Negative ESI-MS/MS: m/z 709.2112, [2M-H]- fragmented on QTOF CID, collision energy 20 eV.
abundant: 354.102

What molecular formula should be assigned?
C16H21NO6S
Annotated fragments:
354.102 C16H20NO6S-
